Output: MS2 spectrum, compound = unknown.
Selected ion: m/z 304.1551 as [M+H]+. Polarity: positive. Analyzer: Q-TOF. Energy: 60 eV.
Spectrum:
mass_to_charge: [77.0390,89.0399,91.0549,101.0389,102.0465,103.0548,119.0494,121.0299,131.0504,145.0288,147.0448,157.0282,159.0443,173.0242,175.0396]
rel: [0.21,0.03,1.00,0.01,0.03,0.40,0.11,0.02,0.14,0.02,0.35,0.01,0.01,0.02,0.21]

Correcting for [M+H]+, the parent compound comes out at 304.1551 - 1.0073 = 303.1478 Da.
Entry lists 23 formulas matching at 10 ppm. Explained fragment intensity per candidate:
C10H21N7O2S +0.3 ppm, 79%
C17H21NO4 +2.5 ppm, 100%
C15H23F2NOS +3.2 ppm, 78%
C15H18FN5O -5.7 ppm, 91%
C10H18FN7O3 +7.6 ppm, 76%
Highest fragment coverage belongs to C17H21NO4, which deviates by +2.5 ppm and has RDBE 8.
Annotated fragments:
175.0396 C10H7O3+, loss of C7H15NO
147.0448 C9H7O2+, loss of C8H15NO2
103.0548 C8H7+, loss of C9H15NO4
91.0549 C7H7+, loss of C10H15NO4
77.0390 C6H5+, loss of C11H17NO4; phenyl
Record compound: 3-{[ethyl(oxan-3-yl)amino]methyl}-1-benzofuran-2-carboxylic acid [C17H21NO4] CCN(Cc1c(C(=O)O)oc2ccccc12)C1CCCOC1
The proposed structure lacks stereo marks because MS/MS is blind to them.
